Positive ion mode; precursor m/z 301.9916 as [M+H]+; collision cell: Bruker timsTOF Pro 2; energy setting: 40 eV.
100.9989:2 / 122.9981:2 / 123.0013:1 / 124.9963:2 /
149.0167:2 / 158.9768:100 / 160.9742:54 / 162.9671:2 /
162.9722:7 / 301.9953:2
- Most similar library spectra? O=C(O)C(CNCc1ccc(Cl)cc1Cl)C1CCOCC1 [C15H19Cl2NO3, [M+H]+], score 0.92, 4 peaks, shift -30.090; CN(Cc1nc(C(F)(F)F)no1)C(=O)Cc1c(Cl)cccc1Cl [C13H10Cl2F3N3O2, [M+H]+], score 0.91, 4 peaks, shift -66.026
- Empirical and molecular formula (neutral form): C11H9Cl2N3OS
- Main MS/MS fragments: 158.9768 C7H5Cl2+
- What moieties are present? amide, benzene ring, aryl chloride
- Record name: N-[(3,4-dichlorophenyl)methyl]-N-methyl-1,2,3-thiadiazole-5-carboxamide
- 2D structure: N(C)(Cc1ccc(Cl)c(Cl)c1)C(=O)c1cnns1
